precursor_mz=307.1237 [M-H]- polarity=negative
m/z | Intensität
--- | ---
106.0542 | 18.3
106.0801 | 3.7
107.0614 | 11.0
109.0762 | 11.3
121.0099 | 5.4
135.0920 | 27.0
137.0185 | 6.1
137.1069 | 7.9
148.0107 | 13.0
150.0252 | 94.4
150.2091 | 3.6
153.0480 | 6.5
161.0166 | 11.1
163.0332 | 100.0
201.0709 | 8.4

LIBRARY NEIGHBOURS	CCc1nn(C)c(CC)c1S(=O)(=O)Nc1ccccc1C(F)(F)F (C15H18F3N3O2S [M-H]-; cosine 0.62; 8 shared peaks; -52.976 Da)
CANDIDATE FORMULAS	C14H20N4O2S (+0.9 ppm), C22H16N2 (-1.2 ppm), C12H22FN2O4P (+2.8 ppm), C14H25FO2S2 (+9.7 ppm); 33 CHNOPSFCl formulas within 10 ppm
FORMULA	C14H20N4O2S
SMILES	C(C)c1nn(C)c(CC)c1S(=O)(=O)Nc1cnccc1C
NAME	3,5-diethyl-1-methyl-N-(4-methylpyridin-3-yl)-1H-pyrazole-4-sulfonamide
INSTRUMENT	Bruker timsTOF Pro 2
COLLISION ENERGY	60 eV
CCS	170.4
